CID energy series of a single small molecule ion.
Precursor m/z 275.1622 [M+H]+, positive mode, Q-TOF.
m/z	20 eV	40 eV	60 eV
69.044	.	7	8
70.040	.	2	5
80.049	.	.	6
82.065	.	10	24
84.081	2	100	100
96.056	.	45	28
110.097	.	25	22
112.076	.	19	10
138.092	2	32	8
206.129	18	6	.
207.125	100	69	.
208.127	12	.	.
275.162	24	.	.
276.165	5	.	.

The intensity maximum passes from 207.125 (C10H15N4O+) at low energy to 84.081 (C5H10N+) at high energy.
1. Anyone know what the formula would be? C13H18N6O
2. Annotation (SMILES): CC(C(=O)N1CCCC1Cn1cccn1)n1cncn1
